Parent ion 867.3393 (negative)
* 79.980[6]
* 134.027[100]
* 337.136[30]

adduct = [M-H]-
formula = C40H52F4N6O9S
name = Voxilaprevir
smiles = C1C2Oc3nc4cc(OC)ccc4nc3C(F)(F)CCCCC3CC3OC(=O)NC(C(C)(C)C)C(=O)N1C(C(=O)NC1(C(=O)NS(=O)(=O)C3(C)CC3)CC1C(F)F)C2CC
instrument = Orbitrap ID-X
collision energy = 30% (normalized)
